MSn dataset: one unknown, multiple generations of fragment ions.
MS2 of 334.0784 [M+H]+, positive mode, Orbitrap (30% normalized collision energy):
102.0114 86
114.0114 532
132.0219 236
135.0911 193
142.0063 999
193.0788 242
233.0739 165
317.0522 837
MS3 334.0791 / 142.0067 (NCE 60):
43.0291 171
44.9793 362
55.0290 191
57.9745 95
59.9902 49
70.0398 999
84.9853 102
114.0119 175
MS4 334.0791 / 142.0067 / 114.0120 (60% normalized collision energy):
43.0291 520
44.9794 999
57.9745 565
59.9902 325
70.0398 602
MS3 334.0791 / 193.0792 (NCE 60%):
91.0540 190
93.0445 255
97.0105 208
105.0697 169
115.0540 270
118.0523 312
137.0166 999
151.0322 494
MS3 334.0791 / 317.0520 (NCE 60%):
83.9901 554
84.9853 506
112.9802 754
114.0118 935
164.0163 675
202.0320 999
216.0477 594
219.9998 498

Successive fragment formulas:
C14H16N5OS2+, minus C10H12N2S gives C4H4N3OS+, minus CO gives C3H4N3S+
C14H16N5OS2+, minus C4H3N3OS gives C10H13N2S+
C14H16N5OS2+, minus H3N gives C14H13N4OS2+
{"formula": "C14H15N5OS2", "name": "N-(3-cyano-6-methyl-4,5,6,7-tetrahydro-1-benzothiophen-2-yl)-2-(4H-1,2,4-triazol-3-ylsulfanyl)acetamide", "smiles": "CC1CCc2c(sc(NC(=O)CSc3ncn[nH]3)c2C#N)C1"}
